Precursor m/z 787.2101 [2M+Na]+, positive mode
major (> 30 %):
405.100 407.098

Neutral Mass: 382.1096
Formula: C18H20ClFN2O4
Instrument: Bruker timsTOF Pro 2
Collision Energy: 20 eV
Ccs: 268.1
